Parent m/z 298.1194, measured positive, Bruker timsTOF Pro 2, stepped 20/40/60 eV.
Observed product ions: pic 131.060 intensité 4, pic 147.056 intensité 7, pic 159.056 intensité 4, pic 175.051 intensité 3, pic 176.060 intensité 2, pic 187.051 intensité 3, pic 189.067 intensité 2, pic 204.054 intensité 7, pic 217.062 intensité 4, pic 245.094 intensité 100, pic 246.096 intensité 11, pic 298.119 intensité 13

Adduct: [M+H]+
Formula: C16H15N3O3
Smiles: N#CCCn1nc(-c2ccc3c(c2)OCCCO3)ccc1=O
Name: 3-[3-(3,4-dihydro-2H-1,5-benzodioxepin-7-yl)-6-oxo-1,6-dihydropyridazin-1-yl]propanenitrile
